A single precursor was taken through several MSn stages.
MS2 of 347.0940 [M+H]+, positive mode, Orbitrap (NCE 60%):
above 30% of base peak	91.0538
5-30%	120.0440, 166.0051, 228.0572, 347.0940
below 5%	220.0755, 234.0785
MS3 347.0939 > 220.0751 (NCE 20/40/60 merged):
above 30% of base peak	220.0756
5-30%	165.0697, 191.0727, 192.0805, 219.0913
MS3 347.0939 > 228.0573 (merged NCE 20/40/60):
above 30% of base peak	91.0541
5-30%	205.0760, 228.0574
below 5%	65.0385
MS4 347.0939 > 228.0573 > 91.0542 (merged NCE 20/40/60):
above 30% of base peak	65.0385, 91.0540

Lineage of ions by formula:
C21H16ClN2O+ -(C6H6ClN)-> C15H10NO+
Which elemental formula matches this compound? C21H15ClN2O. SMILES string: O=c1c2ccccc2nc(Cc2ccccc2)n1-c1ccccc1Cl.
